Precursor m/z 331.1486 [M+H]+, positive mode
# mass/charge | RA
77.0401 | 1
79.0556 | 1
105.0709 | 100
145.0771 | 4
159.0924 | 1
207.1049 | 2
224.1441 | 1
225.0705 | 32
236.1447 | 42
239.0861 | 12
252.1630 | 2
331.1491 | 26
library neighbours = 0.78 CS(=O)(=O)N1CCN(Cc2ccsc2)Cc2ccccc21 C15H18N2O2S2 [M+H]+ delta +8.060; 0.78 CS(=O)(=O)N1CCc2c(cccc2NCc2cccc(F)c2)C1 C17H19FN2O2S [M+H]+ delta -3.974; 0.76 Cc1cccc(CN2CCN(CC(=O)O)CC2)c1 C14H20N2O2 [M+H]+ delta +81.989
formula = C18H22N2O2S
precursor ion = C18H23N2O2S+
fragments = 239.0861 C11H15N2O2S+; 236.1447 C17H18N+; 105.0709 C8H9+
rdbe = 9
groups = aniline nitrogen, sulfonamide, benzene ring
name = 2-methanesulfonyl-N-[(3-methylphenyl)methyl]-1,2,3,4-tetrahydroisoquinolin-5-amine
smiles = Cc1cccc(CNc2cccc3c2CCN(S(C)(=O)=O)C3)c1
instrument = Bruker timsTOF Pro 2
collision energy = 20 eV
ccs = 177.8
